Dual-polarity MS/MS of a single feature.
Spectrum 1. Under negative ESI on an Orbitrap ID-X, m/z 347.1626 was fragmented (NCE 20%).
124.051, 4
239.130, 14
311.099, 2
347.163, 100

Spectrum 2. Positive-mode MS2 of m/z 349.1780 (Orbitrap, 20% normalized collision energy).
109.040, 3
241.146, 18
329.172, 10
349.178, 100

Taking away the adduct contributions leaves 348.1699 from 347.1626 as [M-H]-; 348.1707 from 349.1780 as [M+H]+.
formula: C16H21FN6O2
smiles: c1(F)c(C(C)C)nc(N2CCN(C(=O)Cn3cccn3)CC2)[nH]c1=O
